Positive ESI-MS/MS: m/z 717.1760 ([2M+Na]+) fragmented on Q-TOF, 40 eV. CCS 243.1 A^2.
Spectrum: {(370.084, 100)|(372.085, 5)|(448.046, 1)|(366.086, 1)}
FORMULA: C16H17N3O4S
